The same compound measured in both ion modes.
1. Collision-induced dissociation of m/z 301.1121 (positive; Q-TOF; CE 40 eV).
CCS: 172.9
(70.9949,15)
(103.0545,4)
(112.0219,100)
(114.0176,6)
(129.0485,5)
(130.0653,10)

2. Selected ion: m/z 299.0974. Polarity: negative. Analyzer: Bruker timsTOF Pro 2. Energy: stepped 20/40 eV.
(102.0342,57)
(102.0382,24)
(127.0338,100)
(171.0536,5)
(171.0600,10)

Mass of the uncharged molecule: 300.1048 from 301.1121 as [M+H]+, 300.1047 from 299.0974 as [M-H]-.
FORMULA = C15H16N4OS
FRAGMENTS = from the [M+H]+ precursor, 130.0653 C9H8N+; 129.0485 C5H9N2S+; 112.0219 C5H6NS+; 103.0545 C8H7+
SMILES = Cc1nc(CNC(=O)NC(C)c2ccc(C#N)cc2)cs1
NAME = 1-[1-(4-cyanophenyl)ethyl]-3-[(2-methyl-1,3-thiazol-4-yl)methyl]urea
